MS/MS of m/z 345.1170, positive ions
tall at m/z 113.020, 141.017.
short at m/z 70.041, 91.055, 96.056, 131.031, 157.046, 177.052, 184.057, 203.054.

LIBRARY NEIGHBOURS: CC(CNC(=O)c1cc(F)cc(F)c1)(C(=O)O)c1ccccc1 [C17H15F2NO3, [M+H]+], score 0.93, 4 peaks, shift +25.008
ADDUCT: [M+H]+
FORMULA: C17H14F2N4O2
FRAGMENTS: 113.020 C6H3F2+
SMILES: O=C(Nc1cccc(OCCn2cncn2)c1)c1cc(F)cc(F)c1
INSTRUMENT: Bruker timsTOF Pro 2
COLLISION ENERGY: 60 eV
